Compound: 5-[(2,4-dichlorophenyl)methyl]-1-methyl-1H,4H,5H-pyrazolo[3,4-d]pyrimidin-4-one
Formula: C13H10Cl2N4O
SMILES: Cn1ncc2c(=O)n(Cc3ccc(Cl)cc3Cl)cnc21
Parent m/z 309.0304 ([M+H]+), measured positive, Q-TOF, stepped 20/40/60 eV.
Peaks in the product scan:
Dominant (30-100%): 158.977	309.031
Intermediate (5-30%): 89.039	108.056	123.000	124.008
Minor (0-5%): 99.000	132.961
CCS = 169.9
